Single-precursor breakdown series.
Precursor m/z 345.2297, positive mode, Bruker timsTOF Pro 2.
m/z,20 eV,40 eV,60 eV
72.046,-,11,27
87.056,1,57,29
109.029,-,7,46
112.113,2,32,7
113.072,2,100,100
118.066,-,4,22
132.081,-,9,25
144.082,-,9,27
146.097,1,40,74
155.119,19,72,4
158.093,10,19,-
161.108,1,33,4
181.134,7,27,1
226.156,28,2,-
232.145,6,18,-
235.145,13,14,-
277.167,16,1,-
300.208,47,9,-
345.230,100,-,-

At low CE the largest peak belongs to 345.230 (C19H29N4O2+); by high CE, 113.072 (C5H9N2O+) is largest.
- Precursor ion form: [M+H]+
- What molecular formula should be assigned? C19H28N4O2
- Resolved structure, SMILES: NC(=O)CN(CC(=O)NCCN1CCc2ccccc21)C1CCCC1
